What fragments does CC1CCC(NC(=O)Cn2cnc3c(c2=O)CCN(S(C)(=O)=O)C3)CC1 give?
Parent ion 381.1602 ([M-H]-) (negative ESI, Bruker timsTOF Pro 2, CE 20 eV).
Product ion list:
Abundant [> 30 %]: [78.9868 [CH3O2S-] 242.0607 [C9H12N3O3S-] 381.1606 [C17H25N4O4S-]]
Less abundant [5–30 %]: [228.0451 [C8H10N3O3S-]]
Collision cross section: 192.3
